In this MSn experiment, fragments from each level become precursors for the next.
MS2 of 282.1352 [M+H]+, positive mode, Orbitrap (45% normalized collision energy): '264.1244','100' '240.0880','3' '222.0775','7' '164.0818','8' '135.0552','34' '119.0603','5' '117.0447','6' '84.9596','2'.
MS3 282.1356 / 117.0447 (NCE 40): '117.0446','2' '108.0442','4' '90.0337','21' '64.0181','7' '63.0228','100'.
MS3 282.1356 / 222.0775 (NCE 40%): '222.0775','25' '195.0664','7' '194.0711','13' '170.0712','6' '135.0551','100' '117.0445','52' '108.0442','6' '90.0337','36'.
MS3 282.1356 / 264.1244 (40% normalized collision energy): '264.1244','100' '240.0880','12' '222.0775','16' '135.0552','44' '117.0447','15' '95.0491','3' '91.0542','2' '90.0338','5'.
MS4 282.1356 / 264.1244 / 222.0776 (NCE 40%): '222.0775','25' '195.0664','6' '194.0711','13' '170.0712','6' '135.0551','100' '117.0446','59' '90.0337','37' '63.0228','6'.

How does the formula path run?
C15H16N5O+, minus C8H11N3O gives C7H5N2+
C15H16N5O+, minus C3H8O gives C12H8N5+
C15H16N5O+, minus H2O gives C15H14N5+, minus C3H6 gives C12H8N5+
Molecular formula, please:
C15H15N5O
Give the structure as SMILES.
Cc1nc(C(=O)Nc2cc3n(n2)CCCC3)ccc1C#N
